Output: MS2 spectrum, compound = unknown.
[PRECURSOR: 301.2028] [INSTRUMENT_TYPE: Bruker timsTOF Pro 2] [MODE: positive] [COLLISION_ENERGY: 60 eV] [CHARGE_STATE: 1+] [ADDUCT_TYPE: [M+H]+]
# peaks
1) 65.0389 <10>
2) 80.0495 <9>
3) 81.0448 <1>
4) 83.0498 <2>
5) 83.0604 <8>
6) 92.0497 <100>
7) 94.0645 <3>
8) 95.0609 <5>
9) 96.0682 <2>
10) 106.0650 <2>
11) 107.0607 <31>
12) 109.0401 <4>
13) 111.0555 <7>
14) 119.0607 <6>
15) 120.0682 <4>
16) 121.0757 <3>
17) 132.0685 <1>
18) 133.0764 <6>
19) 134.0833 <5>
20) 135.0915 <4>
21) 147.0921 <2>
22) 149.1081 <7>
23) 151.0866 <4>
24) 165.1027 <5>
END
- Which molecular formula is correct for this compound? C17H24N4O
- What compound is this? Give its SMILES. c1cc(CN(CC)CC2CCOC2c2nccn2C)ccn1
